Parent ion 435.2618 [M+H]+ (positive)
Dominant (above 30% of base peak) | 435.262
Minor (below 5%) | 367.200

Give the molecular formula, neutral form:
C23H30N8O
Chemotaxonomic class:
Organoheterocyclic compounds > Diazinanes > Piperazines
Groups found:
amide, secondary amine, pyridine, piperazine, pyrimidine
Annotated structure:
C1CCC(n2c(C(=O)N(C)C)cc3cnc(Nc4ccc(N5CCNCC5)cn4)nc32)C1
Putative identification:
Ribociclib
Instrument:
Orbitrap ID-X
Collision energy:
20% (normalized)
